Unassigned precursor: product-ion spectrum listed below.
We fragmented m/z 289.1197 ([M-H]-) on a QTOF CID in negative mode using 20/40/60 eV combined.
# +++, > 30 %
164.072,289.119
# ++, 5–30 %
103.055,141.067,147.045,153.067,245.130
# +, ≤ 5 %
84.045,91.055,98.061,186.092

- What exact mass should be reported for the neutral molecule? 290.1267
- Molecular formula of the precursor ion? C15H17N2O4-
- Which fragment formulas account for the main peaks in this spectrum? 245.130 C14H17N2O2-; 164.072 C9H10NO2-; 153.067 C7H9N2O2-; 147.045 C9H7O2-; 141.067 C6H9N2O2-
- State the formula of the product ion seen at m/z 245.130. C14H17N2O2-
- Neutral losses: CO2 (carbon dioxide) to 245.130
- Molecular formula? C15H18N2O4
- Count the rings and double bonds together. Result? 8
- Functional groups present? carboxylic acid, amide, lactam, benzene ring
- Top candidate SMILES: O=C(CN1CCCC1=O)NC(Cc1ccccc1)C(=O)O
